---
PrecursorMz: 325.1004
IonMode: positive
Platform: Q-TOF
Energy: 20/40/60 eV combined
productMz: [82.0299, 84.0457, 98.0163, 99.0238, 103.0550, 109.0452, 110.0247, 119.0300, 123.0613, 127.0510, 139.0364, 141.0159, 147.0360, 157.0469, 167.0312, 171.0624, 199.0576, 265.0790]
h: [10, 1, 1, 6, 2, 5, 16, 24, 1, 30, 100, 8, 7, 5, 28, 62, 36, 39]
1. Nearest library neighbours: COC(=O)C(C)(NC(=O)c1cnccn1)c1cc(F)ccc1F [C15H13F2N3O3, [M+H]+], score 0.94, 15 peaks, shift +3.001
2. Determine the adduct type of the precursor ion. [M+H]+
3. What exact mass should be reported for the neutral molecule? 324.0922
4. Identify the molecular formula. C15H14F2N2O4
5. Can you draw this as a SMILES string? COC(=O)C(C)(NC(=O)c1cc(C)no1)c1cc(F)ccc1F
